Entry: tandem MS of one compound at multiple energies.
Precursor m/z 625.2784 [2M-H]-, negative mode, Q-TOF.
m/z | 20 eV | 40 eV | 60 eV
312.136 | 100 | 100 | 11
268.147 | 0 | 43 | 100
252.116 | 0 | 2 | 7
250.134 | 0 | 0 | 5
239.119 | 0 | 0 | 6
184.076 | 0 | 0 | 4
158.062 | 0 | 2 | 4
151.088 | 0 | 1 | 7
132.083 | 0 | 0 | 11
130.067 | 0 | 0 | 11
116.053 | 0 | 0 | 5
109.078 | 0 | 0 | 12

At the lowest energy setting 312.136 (C17H18N3O3-) is the base peak; at the highest, 268.147 (C16H18N3O-) is.
Annotate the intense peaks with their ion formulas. 312.136 C17H18N3O3-, 268.147 C16H18N3O-, 132.083 C9H10N-, 130.067 C9H8N-, 109.078 C6H9N2-
Which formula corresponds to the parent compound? C17H19N3O3
Connectivity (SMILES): Cc1nn(C)c(C)c1C(=O)N1CC(CC(=O)O)c2ccccc21
